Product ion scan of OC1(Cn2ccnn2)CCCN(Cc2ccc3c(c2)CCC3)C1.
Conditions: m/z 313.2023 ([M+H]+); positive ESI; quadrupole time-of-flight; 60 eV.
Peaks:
m/z = 91.055, 103.055, 105.071, 115.055, 116.062, 128.062, 129.070, 131.086
Intensity = 964, 47, 32, 318, 551, 79, 225, 1000
label = C7H7+, C8H7+, C8H9+, C9H7+, C9H8+, C10H8+, C10H9+, C10H11+
